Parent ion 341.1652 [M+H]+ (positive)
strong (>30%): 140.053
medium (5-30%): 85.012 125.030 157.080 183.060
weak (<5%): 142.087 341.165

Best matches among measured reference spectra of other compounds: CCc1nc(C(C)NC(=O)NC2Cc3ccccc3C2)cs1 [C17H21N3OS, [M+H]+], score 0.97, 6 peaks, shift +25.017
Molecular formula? C15H24N4O3S
Fragment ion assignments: 157.080 C7H13N2S+, 140.053 C7H10NS+, 125.030 C6H7NS+
Functional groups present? methoxy, urea, carbamate, piperidine, thiazole
Annotation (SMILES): CCc1nc(C(C)NC(=O)NC2CCN(C(=O)OC)CC2)cs1
Instrument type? Bruker timsTOF Pro 2
Energy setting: 20/40/60 eV combined
CCS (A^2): 187.1
